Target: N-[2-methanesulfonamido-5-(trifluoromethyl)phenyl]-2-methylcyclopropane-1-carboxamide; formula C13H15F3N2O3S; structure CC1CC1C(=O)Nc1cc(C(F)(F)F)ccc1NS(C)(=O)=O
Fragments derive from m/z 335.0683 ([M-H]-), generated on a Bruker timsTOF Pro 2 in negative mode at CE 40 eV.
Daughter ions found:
Ion m/z       Abundance (%)
78.985        9.8
155.043       31.6
175.049       59.7
198.041       10.3
201.028       36.1
237.084       5.5
239.080       100.0
257.091       67.2
Ion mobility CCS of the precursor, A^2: 175.2
